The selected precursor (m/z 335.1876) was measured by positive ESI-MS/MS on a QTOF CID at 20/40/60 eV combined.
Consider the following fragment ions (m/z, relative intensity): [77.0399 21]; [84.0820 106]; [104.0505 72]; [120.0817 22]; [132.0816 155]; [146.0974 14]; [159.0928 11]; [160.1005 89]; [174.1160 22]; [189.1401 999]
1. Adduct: [M+H]+
2. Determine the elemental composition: C20H22N4O
3. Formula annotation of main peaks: 189.1401 C12H17N2+, 132.0816 C9H10N+, 84.0820 C5H10N+
4. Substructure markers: 77.0399 = phenyl
5. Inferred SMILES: C1CN(C(C)c2nc(-c3ccccc3)no2)CCN1c1ccccc1
6. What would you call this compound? 1-phenyl-4-[1-(3-phenyl-1,2,4-oxadiazol-5-yl)ethyl]piperazine
